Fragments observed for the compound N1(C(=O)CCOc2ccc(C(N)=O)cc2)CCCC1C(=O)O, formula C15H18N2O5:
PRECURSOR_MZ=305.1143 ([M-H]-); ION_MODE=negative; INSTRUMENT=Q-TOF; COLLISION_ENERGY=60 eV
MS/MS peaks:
- 93.034 | 100 "C6H5O-"
- 118.030 | 60 "C7H4NO-"
- 136.040 | 30 "C7H6NO2-"
- 90.034 | 3 "C6H4N-"
CCS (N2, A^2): 190.1
